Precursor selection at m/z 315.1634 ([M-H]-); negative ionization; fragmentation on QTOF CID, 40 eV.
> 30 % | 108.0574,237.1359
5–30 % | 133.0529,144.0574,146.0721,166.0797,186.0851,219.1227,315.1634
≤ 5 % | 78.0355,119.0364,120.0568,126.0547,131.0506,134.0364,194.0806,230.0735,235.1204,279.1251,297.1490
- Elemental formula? C14H22F2N4O2
- Connectivity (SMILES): CC1CC(C(F)F)n2ncc(C(=O)NC(CO)C(C)C)c2N1
